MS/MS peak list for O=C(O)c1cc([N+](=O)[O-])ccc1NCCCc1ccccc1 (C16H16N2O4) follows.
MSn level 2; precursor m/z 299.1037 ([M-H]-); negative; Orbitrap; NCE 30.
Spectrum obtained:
m/z 255.1128 100 (C15H15N2O2-); 137.0352 30 (C6H5N2O2-); 151.0508 16 (C7H7N2O2-); 150.0430 13 (C7H6N2O2-); 163.0509 7 (C8H7N2O2-); 91.0548 7 (C7H7-); 122.0243 5 (C6H4NO2-); 123.0321 3 (C6H5NO2-)
